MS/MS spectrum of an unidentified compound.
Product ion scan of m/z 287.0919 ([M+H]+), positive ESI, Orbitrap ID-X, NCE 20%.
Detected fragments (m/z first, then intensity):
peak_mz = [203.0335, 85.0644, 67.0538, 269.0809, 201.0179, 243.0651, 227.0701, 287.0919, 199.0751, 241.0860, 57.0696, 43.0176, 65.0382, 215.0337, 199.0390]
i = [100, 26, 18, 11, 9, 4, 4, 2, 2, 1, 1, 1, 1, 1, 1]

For [M+H]+ the neutral molecule weighs 287.0919 - 1.0073 = 286.0846.
Filtering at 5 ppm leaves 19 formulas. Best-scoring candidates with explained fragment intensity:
C9H14N6O3S -0.6 ppm, 100%
C7H16FN4O5P +1.4 ppm, 100%
C16H14O5 +1.7 ppm, 100%
C14H16F2O2S +2.5 ppm, 99%
C11H15ClN4O3 +4.7 ppm, 100%
Candidate C16H14O5 preferred (+1.7 ppm, RDBE 10); candidates such as C9H14N6O3S achieve the same coverage only with more heteroatom kinds.
Diagnostic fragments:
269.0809 C16H13O4+, loss of water (H2O)
243.0651 C14H11O4+, loss of C2H4O
227.0701 C14H11O3+, loss of C2H4O2
203.0335 C11H7O4+, loss of C5H8O
201.0179 C11H5O4+, loss of C5H10O
85.0644 C5H9O+, loss of C11H6O4
67.0538 C5H7+, loss of C11H8O5
Hit: Heraclenin, C16H14O5, CC1(C)OC1COc1c2occc2cc2ccc(=O)oc12
Biosynthetic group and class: Shikimates and Phenylpropanoids / Coumarins / Furocoumarins
Organism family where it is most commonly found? Apiaceae
